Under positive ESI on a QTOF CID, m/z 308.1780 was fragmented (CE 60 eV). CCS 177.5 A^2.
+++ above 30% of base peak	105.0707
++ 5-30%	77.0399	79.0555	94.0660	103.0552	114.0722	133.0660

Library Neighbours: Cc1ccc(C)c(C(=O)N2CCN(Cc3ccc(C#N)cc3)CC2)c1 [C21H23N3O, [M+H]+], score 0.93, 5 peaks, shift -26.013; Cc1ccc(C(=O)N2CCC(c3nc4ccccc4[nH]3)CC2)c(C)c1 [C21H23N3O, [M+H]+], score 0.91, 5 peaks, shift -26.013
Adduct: [M+H]+
Candidate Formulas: C18H26ClNO (+1.4 ppm), C17H26NO2P (+2.0 ppm), C16H22FN3O2 (+3.6 ppm), C11H20F3N7 (-8.2 ppm), C15H30ClNOS (-9.6 ppm); 19 CHNOPSFCl formulas within 10 ppm
Formula: C16H22FN3O2
Fragments: 114.0722 C6H9FN+
Smiles: Cc1cc(C)cc(C(=O)NCC2CC(F)CN2CC(N)=O)c1
